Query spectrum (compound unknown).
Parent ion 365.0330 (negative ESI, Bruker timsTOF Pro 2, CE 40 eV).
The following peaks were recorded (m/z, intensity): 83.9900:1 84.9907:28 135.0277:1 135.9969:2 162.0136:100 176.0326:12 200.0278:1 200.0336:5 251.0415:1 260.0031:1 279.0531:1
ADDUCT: [M-H]-
FORMULA: C15H9F3N4O2S
NAME: 2-(pyrimidin-2-yl)-N-[3-(trifluoromethoxy)phenyl]-1,3-thiazole-4-carboxamide
SMILES: C(=O)(Nc1cccc(OC(F)(F)F)c1)c1csc(-c2ncccn2)n1
